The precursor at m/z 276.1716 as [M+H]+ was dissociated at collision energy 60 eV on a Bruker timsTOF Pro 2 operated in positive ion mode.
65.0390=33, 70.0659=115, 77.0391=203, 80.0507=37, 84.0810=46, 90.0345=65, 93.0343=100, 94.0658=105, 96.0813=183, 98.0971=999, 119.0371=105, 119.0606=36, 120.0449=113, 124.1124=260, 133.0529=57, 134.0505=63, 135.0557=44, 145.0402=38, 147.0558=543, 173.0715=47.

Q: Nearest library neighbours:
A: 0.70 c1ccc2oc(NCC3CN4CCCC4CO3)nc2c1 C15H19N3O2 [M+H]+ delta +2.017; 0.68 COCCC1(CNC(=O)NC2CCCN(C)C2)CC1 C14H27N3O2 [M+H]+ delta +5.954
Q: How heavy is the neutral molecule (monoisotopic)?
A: 275.1634
Q: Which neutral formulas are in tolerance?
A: C12H22FN3O3 (-0.7 ppm), C13H26NO3P (-2.6 ppm), C15H21N3O2 (+3.4 ppm), C10H22ClN7 (+6.5 ppm), C8H18FN9O (+9.0 ppm); 10 CHNOPSFCl formulas within 10 ppm
Q: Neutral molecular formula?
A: C15H21N3O2
Q: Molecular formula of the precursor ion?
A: C15H22N3O2+
Q: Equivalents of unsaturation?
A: 7
Q: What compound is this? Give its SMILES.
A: OC(CNc1nc2ccccc2o1)CN1CCCCC1
